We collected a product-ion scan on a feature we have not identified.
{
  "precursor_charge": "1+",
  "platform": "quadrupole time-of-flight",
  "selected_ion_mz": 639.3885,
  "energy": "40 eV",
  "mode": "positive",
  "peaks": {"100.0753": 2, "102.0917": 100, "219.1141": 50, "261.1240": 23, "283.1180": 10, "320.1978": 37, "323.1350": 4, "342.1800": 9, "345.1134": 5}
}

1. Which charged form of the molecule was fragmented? [2M+H]+
2. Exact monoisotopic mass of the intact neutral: 319.1896
3. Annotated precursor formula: C34H51N6O6+
4. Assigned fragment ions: 320.1978 C17H26N3O3+, 219.1141 C12H15N2O2+, 102.0917 C5H12NO+
5. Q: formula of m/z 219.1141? C12H15N2O2+
6. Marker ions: 100.0753 = methylene-morpholinium
7. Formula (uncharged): C17H25N3O3
8. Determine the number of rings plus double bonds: 7
9. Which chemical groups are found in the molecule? amide; urea; benzene ring; morpholine
10. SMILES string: CC(C)NC(=O)c1cccc(CNC(=O)N2CCOC(C)C2)c1
11. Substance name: 2-methyl-N-({3-[(propan-2-yl)carbamoyl]phenyl}methyl)morpholine-4-carboxamide
